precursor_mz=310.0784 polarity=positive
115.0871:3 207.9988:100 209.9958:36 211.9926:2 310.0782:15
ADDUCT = [M+H]+
NEUTRAL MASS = 309.0703
FORMULA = C14H16ClN3OS
FRAGMENTS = 207.9988 C10H7ClNS+
SMILES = c1cc(Cl)ccc1-c1ncc(CNC(=O)CN(C)C)s1
INSTRUMENT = Bruker timsTOF Pro 2
COLLISION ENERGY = 20 eV
CCS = 183.2
